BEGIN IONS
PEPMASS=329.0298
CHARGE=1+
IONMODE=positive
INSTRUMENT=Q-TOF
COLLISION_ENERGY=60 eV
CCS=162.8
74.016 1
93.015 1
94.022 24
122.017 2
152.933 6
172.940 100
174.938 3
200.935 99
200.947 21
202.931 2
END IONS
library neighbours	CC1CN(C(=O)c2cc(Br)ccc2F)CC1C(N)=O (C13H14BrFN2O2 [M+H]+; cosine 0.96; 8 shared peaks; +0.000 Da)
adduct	[M+H]+
neutral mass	328.0223
formula	C13H14BrFN2O2
precursor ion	C13H15BrFN2O2+
smiles	c1(Br)ccc(C(=O)N2CC(C)C(C(N)=O)C2)c(F)c1
